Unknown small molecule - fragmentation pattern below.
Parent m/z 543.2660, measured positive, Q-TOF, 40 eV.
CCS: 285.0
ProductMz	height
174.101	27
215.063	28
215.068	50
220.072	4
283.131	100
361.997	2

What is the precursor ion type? [2M+Na]+. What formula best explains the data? C12H16N6O. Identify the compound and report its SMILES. CC(C1CC1)n1nccc1NC(=O)Nc1cc[nH]n1.
